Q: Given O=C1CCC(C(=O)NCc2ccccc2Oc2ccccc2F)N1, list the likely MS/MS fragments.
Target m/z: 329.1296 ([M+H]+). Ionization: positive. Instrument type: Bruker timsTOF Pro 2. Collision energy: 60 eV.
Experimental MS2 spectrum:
152.0628  100
153.0700  56
183.0613  22
151.0546  15
181.0658  12
199.0561  12
186.0486  8
127.0550  8
171.0614  7
133.0453  6
146.0538  4
77.0396  4
201.0715  4
159.0617  4
170.0542  4
173.0766  4
